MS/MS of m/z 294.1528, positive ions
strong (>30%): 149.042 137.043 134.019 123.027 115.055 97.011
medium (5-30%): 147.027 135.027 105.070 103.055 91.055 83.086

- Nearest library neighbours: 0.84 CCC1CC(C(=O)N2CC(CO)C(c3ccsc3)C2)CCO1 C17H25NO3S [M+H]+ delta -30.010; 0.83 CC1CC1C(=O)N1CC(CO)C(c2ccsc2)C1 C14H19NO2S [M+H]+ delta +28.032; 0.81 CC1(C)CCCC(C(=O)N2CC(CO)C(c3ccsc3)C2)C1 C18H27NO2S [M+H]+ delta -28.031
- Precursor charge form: [M+H]+
- Candidate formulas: C16H23NO2S (+2.0 ppm), C13H21F2NO4 (+5.7 ppm), C9H20FN7OS (+7.2 ppm); 14 CHNOPSFCl formulas within 10 ppm
- Candidate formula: C16H23NO2S
- SMILES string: CC(C)(C(=O)N1CC(CO)C(c2ccsc2)C1)C1CC1
- Which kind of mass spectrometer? Bruker timsTOF Pro 2
- Which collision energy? 40 eV
- CCS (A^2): 169.6
